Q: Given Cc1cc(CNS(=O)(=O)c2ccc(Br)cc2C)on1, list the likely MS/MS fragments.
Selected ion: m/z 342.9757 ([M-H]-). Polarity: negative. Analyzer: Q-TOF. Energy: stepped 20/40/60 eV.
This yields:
m/z (Th): 342.9754, 247.9384, 232.9273, 78.9180, 168.9655, 301.9492, 184.9605, 283.9375
int: 100, 52, 37, 35, 14, 5, 5, 4
CCS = 166.8
